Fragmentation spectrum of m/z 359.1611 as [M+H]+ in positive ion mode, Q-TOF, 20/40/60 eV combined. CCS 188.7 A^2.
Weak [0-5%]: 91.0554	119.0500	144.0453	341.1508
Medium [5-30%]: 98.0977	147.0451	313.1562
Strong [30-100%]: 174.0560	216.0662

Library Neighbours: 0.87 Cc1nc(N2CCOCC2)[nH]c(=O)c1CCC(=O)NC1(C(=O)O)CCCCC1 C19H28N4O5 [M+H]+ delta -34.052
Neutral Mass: 358.1529
Formula: C19H22N2O5
Precursor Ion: C19H23N2O5+
Fragments: 313.1562 C18H21N2O3+; 216.0662 C12H10NO3+; 174.0560 C10H8NO2+
Neutral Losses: CH2O2 (formic acid (or H2O + CO)) to 313.1562
Groups: carboxylic acid; amide; imide; benzene ring
Smiles: Cc1ccc2c(c1)C(=O)N(CCC(=O)NC1(C(=O)O)CCCCC1)C2=O
